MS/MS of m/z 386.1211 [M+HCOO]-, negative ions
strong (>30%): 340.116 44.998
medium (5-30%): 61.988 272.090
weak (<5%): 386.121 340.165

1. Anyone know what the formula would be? C17H18F3NO3
2. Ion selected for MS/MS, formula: C18H19F3NO5-
3. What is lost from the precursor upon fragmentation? CH2O2 (formic acid from the adduct) to 340.116
4. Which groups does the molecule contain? amide; alcohol; benzene ring; furan; trifluoromethyl
5. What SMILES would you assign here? CC(O)(CNC(=O)CCc1ccc(C(F)(F)F)cc1)c1ccco1
6. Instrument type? Orbitrap ID-X
7. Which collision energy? 15% (normalized)
